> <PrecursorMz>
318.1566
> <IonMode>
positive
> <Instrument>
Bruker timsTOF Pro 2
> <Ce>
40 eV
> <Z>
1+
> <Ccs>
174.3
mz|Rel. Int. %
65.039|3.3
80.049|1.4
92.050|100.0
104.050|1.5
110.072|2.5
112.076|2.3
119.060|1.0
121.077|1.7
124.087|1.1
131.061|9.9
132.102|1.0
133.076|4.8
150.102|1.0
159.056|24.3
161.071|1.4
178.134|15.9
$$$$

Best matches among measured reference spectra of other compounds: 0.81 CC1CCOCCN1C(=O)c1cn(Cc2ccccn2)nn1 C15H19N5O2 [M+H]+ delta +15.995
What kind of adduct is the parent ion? [M+H]+
Calculate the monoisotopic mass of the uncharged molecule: 317.1488
Deduce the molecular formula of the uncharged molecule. C15H19N5O3
Which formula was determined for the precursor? C15H20N5O3+
Main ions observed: 92.050 C6H6N+, 65.039 C5H5+
Suggested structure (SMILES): C1C(C)OC(CO)CN1C(=O)c1cn(Cc2ccccn2)nn1
